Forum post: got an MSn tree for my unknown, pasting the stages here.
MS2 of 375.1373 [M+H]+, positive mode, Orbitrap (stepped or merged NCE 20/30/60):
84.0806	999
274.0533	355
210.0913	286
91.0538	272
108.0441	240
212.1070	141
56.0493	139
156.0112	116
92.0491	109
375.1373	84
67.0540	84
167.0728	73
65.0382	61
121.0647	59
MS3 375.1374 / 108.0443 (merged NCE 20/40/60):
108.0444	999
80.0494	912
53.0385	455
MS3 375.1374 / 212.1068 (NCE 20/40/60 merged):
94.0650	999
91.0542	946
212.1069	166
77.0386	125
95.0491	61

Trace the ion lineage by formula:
C19H23N2O4S+, minus C5H9NO3S gives C14H14NO+
- Formula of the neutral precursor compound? C19H22N2O4S
- 2D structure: O=C(Cc1ccccc1)Nc1ccc(S(=O)(=O)NCC2CCCO2)cc1
- Best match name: 2-phenyl-N-(4-{[(tetrahydro-2-furanylmethyl)amino]sulfonyl}phenyl)acetamide
